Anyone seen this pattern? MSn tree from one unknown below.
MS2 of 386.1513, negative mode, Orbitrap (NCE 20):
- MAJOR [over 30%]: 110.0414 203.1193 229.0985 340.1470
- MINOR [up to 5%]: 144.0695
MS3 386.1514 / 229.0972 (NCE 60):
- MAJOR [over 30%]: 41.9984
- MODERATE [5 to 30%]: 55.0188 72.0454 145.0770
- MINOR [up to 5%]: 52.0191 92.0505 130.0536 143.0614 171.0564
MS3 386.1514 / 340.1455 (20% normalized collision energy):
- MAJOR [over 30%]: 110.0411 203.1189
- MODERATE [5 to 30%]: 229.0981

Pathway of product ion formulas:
C20H21FN3O4-, minus C7H8FNO2 gives C13H13N2O2-
C20H21FN3O4-, minus CH2O2 gives C19H19FN3O2-
{"adduct": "[M+HCOO]-", "formula": "C19H20FN3O2", "smiles": "CCC(=O)N1CCc2ccc(NC(=O)Nc3ccccc3F)cc2C1"}
